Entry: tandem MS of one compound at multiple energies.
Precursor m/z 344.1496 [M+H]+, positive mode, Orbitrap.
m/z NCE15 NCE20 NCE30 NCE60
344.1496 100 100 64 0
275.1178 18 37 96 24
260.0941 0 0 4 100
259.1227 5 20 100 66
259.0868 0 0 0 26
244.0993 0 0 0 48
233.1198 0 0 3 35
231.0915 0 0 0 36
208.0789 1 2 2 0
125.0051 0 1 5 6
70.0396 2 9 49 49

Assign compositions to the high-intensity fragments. 275.1178 C18H15N2O+, 259.1227 C18H15N2+, 259.0868 C17H11N2O+, 244.0993 C17H12N2+, 233.1198 C17H15N+, 231.0915 C16H11N2+, 70.0396 C2H4N3+
Which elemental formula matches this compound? C20H17N5O
Annotated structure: CCc1ccc(-c2cc(C(=O)Nn3cnnc3)c3ccccc3n2)cc1
